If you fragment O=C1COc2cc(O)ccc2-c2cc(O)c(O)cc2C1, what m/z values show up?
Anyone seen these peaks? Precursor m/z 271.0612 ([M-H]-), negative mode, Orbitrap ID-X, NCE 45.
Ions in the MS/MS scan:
tall: 201.0547, 211.0390, 225.0547, 228.0418, 229.0495
medium: 109.0289, 157.0650, 159.0443, 161.0235, 173.0599, 174.0313, 183.0442, 185.0598, 187.0391, 212.0469, 214.0262, 215.0703, 227.0341, 243.0652, 253.0496
